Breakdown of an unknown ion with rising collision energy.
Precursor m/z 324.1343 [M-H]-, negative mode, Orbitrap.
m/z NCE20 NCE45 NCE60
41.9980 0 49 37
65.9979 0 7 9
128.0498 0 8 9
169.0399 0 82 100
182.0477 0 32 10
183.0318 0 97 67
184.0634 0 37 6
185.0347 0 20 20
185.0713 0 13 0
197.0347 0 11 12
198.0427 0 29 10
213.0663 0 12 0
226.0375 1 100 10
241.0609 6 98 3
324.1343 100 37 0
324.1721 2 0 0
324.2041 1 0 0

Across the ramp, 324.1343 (C18H18N3O3-) is the base peak at the low end and 169.0399 (C10H5N2O-) at the high end.
{"fragments": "185.0713 C11H9N2O-, 185.0347 C10H5N2O2-, 184.0634 C11H8N2O-, 183.0318 C11H5NO2-, 182.0477 C11H6N2O-, 169.0399 C10H5N2O-, 41.9980 CNO-", "formula": "C18H19N3O3", "smiles": "n1ccc(C(=O)Nc2cc(C(C)(C)C)no2)c2cc(OC)ccc12"}
